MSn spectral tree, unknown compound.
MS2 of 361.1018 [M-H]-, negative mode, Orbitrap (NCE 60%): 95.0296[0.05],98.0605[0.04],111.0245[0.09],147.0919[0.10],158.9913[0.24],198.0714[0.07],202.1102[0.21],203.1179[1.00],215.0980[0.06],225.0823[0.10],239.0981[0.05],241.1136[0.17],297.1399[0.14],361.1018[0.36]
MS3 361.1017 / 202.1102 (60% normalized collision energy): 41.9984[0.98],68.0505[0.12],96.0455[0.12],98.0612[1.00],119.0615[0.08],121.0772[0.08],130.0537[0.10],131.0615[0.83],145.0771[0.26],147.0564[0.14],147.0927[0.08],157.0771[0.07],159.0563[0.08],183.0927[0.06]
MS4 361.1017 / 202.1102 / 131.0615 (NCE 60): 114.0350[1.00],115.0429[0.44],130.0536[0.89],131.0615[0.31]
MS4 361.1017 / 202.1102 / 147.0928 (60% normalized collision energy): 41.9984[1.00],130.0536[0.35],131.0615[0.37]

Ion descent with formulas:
C18H18FN2O3S-, minus C6H4FO2S gives C12H14N2O-, minus C4H7O gives C8H7N2-
C18H18FN2O3S-, minus C6H4FO2S gives C12H14N2O-, minus C3H3O gives C9H11N2-
1. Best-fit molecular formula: C18H19FN2O3S
2. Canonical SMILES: Cc1ccc(NS(=O)(=O)c2ccc(F)cc2)cc1N1CCCCC1=O
